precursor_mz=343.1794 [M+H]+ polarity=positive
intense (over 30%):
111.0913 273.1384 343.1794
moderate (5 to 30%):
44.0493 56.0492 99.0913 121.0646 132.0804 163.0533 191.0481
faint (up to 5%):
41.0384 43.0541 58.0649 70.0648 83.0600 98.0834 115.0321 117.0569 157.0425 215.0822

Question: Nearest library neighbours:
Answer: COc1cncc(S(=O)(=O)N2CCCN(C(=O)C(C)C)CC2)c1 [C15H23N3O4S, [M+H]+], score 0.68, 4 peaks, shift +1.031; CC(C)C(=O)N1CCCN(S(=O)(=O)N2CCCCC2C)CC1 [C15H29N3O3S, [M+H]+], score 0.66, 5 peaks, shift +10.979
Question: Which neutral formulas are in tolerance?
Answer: C14H28ClFN2O4 (-0.1 ppm), C15H26N4O3S (-1.3 ppm), C15H32ClO4P (-1.6 ppm), C12H24F2N4O5 (+1.9 ppm), C13H20F2N8O (-2.0 ppm); 21 CHNOPSFCl formulas within 5 ppm
Question: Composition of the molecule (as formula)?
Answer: C15H26N4O3S
Question: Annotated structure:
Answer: Cc1nc(S(=O)(=O)N2CCCN(C(=O)C(C)C)CC2)cn1CC
Question: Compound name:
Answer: 1-{4-[(1-ethyl-2-methyl-1H-imidazol-4-yl)sulfonyl]-1,4-diazepan-1-yl}-2-methylpropan-1-one
Question: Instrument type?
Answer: Orbitrap ID-X
Question: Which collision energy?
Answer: NCE 20/30/60 merged
